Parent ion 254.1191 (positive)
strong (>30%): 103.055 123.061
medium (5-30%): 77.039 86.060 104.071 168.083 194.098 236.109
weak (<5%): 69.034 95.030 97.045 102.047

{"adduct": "[M+H]+", "formula": "C13H16FNO3", "diagnostic_ions": "77.039 = phenyl", "smiles": "c1c(F)cccc1C(C)C(=O)NC(C)CC(=O)O", "instrument": "Bruker timsTOF Pro 2", "collision_energy": "20/40/60 eV combined", "ccs": "154.5"}
